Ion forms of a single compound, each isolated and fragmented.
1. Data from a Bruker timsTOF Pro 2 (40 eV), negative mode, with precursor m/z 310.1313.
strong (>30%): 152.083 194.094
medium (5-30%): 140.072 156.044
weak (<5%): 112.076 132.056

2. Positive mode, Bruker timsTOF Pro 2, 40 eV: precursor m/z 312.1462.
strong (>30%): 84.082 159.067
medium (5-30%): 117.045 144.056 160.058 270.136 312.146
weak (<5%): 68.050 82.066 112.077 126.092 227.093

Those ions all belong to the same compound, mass 311.1386 from 310.1313 as [M-H]-, 311.1389 from 312.1462 as [M+H]+.
Question: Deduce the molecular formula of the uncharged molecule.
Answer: C16H17N5O2
Question: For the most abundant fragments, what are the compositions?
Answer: from the [M+H]+ precursor, 270.136 C14H16N5O+, 159.067 C8H7N4+, 144.056 C8H6N3+, 117.045 C7H5N2+, 84.082 C5H10N+
Question: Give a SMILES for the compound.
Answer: CC(=O)N1CCC(C)(c2nc(-c3nccc4[nH]ccc34)no2)C1
